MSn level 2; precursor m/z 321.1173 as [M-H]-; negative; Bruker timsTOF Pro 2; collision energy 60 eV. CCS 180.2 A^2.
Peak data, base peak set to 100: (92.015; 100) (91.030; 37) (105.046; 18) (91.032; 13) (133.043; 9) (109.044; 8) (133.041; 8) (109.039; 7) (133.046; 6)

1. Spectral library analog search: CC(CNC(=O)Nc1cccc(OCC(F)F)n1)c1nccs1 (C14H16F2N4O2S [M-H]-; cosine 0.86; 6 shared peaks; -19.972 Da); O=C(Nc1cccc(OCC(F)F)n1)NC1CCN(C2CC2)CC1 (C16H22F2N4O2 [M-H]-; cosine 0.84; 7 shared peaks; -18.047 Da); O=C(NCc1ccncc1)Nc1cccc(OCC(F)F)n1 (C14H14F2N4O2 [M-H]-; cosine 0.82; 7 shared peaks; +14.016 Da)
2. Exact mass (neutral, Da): 322.1241
3. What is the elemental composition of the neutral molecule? C15H16F2N4O2
4. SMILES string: Cc1cccc(CNC(=O)Nc2cccc(OCC(F)F)n2)n1
